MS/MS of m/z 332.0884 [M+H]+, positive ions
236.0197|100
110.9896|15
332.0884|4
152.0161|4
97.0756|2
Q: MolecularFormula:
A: C16H17N3OS2
Q: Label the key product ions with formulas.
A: 236.0197 C11H10NOS2+; 152.0161 C7H6NOS+; 110.9896 C5H3OS+
Q: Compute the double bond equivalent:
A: 10
Q: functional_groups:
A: amide; thiophene; pyrazole
Q: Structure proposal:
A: Cc1cc(C)n(C(CNC(=O)c2cccs2)c2cccs2)n1
Q: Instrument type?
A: Orbitrap ID-X
Q: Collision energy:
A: 15% (normalized)
